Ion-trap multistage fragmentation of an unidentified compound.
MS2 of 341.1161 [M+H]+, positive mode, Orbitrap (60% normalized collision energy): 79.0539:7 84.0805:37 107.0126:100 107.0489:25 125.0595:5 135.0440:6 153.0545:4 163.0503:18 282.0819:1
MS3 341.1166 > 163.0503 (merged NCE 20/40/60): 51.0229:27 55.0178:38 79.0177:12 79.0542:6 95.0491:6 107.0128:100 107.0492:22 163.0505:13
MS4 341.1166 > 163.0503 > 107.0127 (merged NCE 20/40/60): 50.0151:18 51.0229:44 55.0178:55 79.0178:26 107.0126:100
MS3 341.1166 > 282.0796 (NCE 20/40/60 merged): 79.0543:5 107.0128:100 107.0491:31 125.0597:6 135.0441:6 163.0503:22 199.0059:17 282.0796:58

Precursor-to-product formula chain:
C15H21N2O5S+ -(C2H5NO)-> C13H16NO4S+
Chemical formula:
C15H20N2O5S
Putative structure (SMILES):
CNC(=O)C1CCCCN1S(=O)(=O)c1cccc2c1OCCO2
